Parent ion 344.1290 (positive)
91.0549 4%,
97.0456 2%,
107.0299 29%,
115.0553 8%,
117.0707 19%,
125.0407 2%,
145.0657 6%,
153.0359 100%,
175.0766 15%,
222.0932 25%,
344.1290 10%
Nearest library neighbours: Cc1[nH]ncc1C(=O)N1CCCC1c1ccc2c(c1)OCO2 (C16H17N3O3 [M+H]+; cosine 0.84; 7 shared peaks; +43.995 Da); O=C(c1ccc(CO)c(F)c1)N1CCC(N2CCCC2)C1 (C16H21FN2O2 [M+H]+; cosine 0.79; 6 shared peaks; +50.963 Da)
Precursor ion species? [M+H]+
Empirical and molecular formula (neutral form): C19H18FNO4
What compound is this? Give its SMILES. O=C(c1ccc(CO)c(F)c1)N1CCCC1c1ccc2c(c1)OCO2
Which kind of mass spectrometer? Bruker timsTOF Pro 2
Collision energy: stepped 20/40/60 eV
CCS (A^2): 181.2
